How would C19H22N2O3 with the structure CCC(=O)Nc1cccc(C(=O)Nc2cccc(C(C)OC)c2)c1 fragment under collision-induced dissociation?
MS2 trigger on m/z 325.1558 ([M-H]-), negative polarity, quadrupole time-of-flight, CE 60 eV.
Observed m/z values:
# 30-100%
72.0461 [C3H6NO-], 92.0514 [C6H6N-]
# 5-30%
148.0775 [C9H10NO-]
# 0-5%
118.0662 [C8H8N-], 237.1049 [C15H13N2O-]
Ion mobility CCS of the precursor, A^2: 191.9
